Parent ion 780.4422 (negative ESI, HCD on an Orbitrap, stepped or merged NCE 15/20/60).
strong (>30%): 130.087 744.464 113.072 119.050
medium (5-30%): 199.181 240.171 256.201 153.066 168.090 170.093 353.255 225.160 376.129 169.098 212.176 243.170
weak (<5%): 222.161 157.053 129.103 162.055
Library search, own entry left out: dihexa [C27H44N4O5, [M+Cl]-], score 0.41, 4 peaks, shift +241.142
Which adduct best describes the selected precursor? [M+Cl]-
Neutral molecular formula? C38H63N7O8
Compound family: Organic acids and derivatives > Carboxylic acids and derivatives > Amino acids, peptides, and analogues
Translate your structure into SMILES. CCC(C)C(NC(=O)C(Cc1ccc(O)cc1)NC(=O)C1CCCN1C(=O)C(NC(=O)C(N)CCCCN)C(C)CC)C(=O)NC(CC(C)C)C(=O)O
Name: Neuromedin N
